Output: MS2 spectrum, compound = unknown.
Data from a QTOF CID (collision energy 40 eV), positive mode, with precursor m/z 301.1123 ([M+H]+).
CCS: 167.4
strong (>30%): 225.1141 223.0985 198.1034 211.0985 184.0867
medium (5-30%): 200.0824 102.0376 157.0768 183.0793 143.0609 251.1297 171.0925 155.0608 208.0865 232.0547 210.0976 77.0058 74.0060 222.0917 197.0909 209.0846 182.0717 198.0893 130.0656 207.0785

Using [M+H]+, the arithmetic 301.1123 - 1.0073 gives 300.1050 Da for M.
There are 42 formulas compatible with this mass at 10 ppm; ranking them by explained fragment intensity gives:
C15H16N4OS +1.8 ppm, 96%
C8H21N4O4PS +9.7 ppm, 87%
C8H13FN10S +6.9 ppm, 84%
C15H16N4OS was retained as the molecular formula: +1.8 ppm, RDBE 10, best fragment agreement.
Subformula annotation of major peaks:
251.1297 C15H15N4+, loss of H2OS
225.1141 C13H13N4+, loss of C2H4OS
223.0985 C13H11N4+, loss of C2H6OS
211.0985 C12H11N4+, loss of C3H6OS
208.0865 C13H10N3+, loss of C2H7NOS
184.0867 C11H10N3+, loss of C4H7NOS
102.0376 C4H8NS+, loss of C11H9N3O
Explained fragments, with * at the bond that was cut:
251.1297 *CCN(CC*)c1nc2cc(C)nn2c2ccccc12
184.0867 *c1nc2cc(C)nn2c2ccccc12
The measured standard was 4-{2-methylpyrazolo[1,5-a]quinazolin-5-yl}-1lambda4-thiomorpholin-1-one (C15H16N4OS), SMILES Cc1cc2nc(N3CCS(=O)CC3)c3ccccc3n2n1.
